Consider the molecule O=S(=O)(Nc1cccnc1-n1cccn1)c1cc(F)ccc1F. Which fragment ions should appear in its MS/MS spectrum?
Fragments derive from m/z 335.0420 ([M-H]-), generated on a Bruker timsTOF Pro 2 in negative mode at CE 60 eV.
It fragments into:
210.048 2
203.042 2
183.037 6
159.068 11 C8H7N4-
157.052 65 C8H5N4-
156.044 3
132.057 100
131.049 33
129.016 4
118.041 9
113.021 28 C6H3F2-
109.009 5
93.015 47 C6H2F-
89.004 7
73.008 4 C6H-
